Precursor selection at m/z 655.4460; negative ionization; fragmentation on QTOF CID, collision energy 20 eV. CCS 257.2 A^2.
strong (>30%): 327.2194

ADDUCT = [2M-H]-
FORMULA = C19H28N4O
